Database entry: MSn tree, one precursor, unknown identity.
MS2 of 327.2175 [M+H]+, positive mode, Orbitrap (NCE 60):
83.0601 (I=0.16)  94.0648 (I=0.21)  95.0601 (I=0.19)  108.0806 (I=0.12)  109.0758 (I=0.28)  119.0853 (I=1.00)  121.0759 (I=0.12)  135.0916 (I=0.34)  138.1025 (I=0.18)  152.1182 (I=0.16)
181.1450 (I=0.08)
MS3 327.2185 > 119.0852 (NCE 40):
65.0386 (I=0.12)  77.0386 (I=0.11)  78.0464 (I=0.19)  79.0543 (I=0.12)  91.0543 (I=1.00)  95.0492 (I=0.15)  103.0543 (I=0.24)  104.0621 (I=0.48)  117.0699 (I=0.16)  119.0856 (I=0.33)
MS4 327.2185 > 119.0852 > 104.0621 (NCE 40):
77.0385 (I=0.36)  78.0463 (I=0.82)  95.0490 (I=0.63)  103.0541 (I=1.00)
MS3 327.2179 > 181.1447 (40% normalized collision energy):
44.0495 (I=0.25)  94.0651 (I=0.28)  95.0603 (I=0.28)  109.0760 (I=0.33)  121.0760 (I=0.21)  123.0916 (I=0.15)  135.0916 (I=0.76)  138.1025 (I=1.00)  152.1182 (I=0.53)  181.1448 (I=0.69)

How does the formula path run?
C19H27N4O+ -(C10H16N4O)-> C9H11+ -(CH3)-> C8H8+
C19H27N4O+ -(C10H10O)-> C9H17N4+
Formula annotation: C19H26N4O. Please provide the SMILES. c1c(CC)cccc1CC(=O)NCC1CNCC1c1cncn1C.
